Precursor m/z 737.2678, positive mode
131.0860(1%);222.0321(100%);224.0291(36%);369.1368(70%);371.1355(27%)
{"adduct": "[2M+H]+", "neutral_mass": "368.1292", "formula": "C21H21ClN2O2", "fragments": "369.1368 C21H22ClN2O2+; 222.0321 C11H9ClNO2+", "smiles": "c1ccc(C2CCN(C(=O)c3cc(N4CCCC4=O)ccc3Cl)C2)cc1", "instrument": "Bruker timsTOF Pro 2", "collision_energy": "60 eV", "ccs": "269.1"}
